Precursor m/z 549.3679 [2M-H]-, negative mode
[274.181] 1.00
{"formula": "C17H25NO2", "instrument": "Bruker timsTOF Pro 2", "collision_energy": "40 eV", "ccs": "241.4"}
